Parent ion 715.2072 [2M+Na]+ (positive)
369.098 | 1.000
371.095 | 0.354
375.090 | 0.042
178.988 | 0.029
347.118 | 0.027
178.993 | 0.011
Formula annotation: C18H19ClN2O3. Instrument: Bruker timsTOF Pro 2. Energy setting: 60 eV. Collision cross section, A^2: 258.4.
